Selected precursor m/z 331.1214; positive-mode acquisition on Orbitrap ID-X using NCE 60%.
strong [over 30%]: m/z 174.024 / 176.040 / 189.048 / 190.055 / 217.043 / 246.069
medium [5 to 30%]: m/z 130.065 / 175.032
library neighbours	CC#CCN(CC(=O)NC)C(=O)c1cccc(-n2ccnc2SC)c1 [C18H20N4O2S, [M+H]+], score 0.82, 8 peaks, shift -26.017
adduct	[M+H]+
neutral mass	330.1150
formula	C16H18N4O2S
rdbe	10
groups	amide, thioether, benzene ring, imidazole
smiles	C(=O)(CNC(=O)c1cccc(-n2ccnc2SC)c1)NCC=C
